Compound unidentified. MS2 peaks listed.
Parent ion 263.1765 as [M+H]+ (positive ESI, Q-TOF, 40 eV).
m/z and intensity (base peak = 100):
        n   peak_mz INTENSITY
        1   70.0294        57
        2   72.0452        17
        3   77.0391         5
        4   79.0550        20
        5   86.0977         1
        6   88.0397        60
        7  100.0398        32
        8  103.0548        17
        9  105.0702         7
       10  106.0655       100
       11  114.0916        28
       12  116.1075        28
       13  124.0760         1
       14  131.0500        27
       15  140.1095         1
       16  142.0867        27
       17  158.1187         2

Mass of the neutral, [M+H]+ basis: 263.1765 - 1.0073 = 262.1692 Da
The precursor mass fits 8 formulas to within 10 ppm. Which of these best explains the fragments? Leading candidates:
C12H23FN2O3 -0.2 ppm, 58%
C8H22N8S +1.6 ppm, 5%
C15H22N2O2 +4.2 ppm, 100%
C10H23ClN6 +7.4 ppm, 6%
C12H26N2O2S -8.7 ppm, 58%
Fragment-based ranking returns C15H22N2O2; error = +4.2 ppm, RDBE = 6.
Fragment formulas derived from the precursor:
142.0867 C7H12NO2+, loss of C8H11N
116.1075 C6H14NO+, loss of C9H9NO
114.0916 C6H12NO+, loss of C9H11NO
106.0655 C7H8N+, loss of C8H15NO2
100.0398 C4H6NO2+, loss of C11H17N
88.0397 C3H6NO2+, loss of C12H17N
70.0294 C3H4NO+, loss of C12H19NO
Rough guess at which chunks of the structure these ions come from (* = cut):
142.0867 *C(=O)N1CCOCC1CC
116.1075 *N1CCOCC1CC
114.0916 *N1CCOCC1CC
106.0655 *C(N)c1ccccc1
ID: CCC1COCCN1C(=O)CC(N)c1ccccc1  FORMULA: C15H22N2O2
Note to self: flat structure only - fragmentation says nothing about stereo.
